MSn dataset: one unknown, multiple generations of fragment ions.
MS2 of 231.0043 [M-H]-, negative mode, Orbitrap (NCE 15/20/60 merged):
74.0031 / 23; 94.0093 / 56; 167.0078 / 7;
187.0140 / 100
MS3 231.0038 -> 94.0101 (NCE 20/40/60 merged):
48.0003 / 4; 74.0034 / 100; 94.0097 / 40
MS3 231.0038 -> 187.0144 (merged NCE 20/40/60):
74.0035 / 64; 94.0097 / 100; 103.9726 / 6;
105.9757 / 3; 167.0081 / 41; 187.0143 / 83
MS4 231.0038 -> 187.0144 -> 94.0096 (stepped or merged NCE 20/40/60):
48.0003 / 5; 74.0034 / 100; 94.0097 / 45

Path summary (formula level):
C8H5F2N2O2S- -(CO2)-> C7H5F2N2S-
{"formula": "C8H6F2N2O2S", "smiles": "Cn1nc(C(F)F)c2cc(C(=O)O)sc21"}
